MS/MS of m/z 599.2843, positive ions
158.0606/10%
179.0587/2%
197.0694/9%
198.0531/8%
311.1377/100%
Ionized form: [2M+Na]+
Candidate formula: C16H20N2O3
Main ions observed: 311.1377 C16H20N2NaO3+; 197.0694 C10H10N2NaO+; 158.0606 C10H8NO+
Which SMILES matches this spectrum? CCCC(C)(NC(=O)c1cn(C)c2ccccc12)C(=O)O
Instrument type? Bruker timsTOF Pro 2
Collision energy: 20/40/60 eV combined
CCS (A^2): 297.7
